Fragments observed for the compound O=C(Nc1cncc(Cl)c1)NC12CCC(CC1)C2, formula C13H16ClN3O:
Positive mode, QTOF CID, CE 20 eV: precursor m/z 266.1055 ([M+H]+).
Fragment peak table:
266.106	999
155.001	642
129.022	326
112.113	160
